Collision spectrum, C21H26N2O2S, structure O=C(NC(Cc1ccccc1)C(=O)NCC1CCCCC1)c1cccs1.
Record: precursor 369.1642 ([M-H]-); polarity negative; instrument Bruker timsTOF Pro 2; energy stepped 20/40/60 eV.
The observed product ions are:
82.9966 10
97.0041 3
103.0552 3
126.0022 19
194.1066 51
242.1554 29
257.1671 3
278.1104 3
285.1617 48
369.1650 100
CCS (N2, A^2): 192.2
